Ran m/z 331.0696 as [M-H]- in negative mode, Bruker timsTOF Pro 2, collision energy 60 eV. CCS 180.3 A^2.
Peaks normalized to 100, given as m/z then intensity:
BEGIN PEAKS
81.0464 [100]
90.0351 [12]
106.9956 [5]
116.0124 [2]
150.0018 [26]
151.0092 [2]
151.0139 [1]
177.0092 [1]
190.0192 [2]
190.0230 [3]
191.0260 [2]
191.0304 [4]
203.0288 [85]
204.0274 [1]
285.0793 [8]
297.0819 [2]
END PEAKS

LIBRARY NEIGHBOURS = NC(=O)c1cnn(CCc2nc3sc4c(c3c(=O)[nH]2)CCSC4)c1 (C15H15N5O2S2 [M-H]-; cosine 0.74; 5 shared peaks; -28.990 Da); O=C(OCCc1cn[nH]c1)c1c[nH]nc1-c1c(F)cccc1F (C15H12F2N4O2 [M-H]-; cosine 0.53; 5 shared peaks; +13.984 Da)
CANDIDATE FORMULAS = C15H16N4OS2 (+1.0 ppm), C10H18ClFN2O7 (-5.4 ppm), C13H13N6O3P (-5.4 ppm), C11H16N4O6S (-6.6 ppm); 90 CHNOPSFCl formulas within 10 ppm
FORMULA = C15H16N4OS2
PRECURSOR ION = C15H15N4OS2-
GROUPS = thioether; thiophene; pyrazole; pyrimidine
SMILES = Cc1cnn(CCc2nc3sc4c(c3c(=O)[nH]2)CCSC4)c1
